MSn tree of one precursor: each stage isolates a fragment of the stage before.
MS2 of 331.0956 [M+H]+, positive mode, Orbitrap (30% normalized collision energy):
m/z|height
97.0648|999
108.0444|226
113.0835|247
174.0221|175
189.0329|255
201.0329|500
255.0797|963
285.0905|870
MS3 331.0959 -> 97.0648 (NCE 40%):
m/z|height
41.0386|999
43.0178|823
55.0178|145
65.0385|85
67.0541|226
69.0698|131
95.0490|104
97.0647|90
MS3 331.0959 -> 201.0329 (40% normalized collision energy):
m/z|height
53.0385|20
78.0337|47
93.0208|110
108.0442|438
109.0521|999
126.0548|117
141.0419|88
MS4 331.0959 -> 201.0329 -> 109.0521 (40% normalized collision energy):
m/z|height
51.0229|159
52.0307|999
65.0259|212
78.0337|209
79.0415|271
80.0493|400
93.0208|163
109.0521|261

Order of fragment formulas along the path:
C13H19N2O6S+ -(C7H10N2O5S)-> C6H9O+
C13H19N2O6S+ -(C6H10O3)-> C7H9N2O3S+ -(CH2NO2S)-> C6H7NO+
So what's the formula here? C13H18N2O6S. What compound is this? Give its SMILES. COc1cncc(S(=O)(=O)NCC2(C(=O)O)CCOCC2)c1.
